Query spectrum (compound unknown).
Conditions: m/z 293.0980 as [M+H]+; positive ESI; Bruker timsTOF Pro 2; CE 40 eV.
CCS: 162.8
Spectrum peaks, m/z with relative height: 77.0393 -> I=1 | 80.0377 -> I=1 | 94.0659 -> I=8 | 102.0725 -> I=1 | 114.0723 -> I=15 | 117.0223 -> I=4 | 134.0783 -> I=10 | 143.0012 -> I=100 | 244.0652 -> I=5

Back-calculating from [M+H]+, 293.0980 - 1.0073 yields a neutral mass of 292.0907 Da.
45 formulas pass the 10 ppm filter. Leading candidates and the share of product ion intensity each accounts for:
C8H18F2N2O5S +0.9 ppm, 80%
C11H15ClF2N4O +1.6 ppm, 100%
C10H15F2N4O2P +2.2 ppm, 100%
C9H11F3N6O2 +4.0 ppm, 100%
C8H13FN6O5 -8.3 ppm, 90%
Tied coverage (C11H15ClF2N4O / C9H11F3N6O2). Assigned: C11H15ClF2N4O | +1.6 ppm | RDBE 5
Interpretation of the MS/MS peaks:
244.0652 C10H12ClFN3O+, loss of CH4FN
143.0012 C5H4ClN2O+, loss of C6H12F2N2
134.0783 C6H10F2N+, loss of C5H6ClN3O
117.0223 C4H6ClN2+, loss of C7H10F2N2O
114.0723 C6H9FN+, loss of C5H7ClFN3O
Putative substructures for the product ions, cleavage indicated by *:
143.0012 *C(=O)c1c(Cl)cnn1C
134.0783 *CC1CCNCC1(F)F
117.0223 *c1c(Cl)cnn1C
Conclusion: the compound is Cn1ncc(Cl)c1C(=O)NCC1CCNCC1(F)F, formula C11H15ClF2N4O.
